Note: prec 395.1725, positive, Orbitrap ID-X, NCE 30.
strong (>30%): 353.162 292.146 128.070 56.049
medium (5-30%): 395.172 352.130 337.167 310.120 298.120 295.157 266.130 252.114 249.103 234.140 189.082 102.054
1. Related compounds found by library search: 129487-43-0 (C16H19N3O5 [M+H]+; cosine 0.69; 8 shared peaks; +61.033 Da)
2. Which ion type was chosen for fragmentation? [M+H]+
3. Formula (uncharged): C18H23FN4O5
4. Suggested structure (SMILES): CC(=O)NCC1CN(c2ccc(N3CCN(C(=O)CO)CC3)c(F)c2)C(=O)O1
5. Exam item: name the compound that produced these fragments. Eperezolid
